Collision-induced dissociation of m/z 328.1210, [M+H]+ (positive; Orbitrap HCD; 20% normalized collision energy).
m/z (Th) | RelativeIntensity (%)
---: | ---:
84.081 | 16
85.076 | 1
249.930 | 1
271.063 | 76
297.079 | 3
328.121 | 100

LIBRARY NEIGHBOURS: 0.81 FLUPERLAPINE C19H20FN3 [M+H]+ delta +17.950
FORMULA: C18H18ClN3O
CLASS: Benzoxazepines / Dibenzoxazepines
SMILES: c1c(Cl)ccc2c1C(N1CCN(C)CC1)=Nc1ccccc1O2
NAME: loxapine
